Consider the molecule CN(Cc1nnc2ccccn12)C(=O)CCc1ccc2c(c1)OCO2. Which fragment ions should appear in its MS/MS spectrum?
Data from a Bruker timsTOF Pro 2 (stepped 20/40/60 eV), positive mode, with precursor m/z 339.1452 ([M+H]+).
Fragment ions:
163.0985 : 999 (C8H11N4+), 339.1463 : 986 (C18H19N4O3+), 132.0563 : 917 (C7H6N3+), 120.0562 : 904 (C6H6N3+), 135.0447 : 810 (C8H7O2+), 78.0340 : 113 (C5H4N+), 93.0451 : 60, 77.0386 : 54 (C6H5+), 95.0609 : 47, 105.0341 : 27 (C7H5O+), 149.0603 : 21 (C9H9O2+)
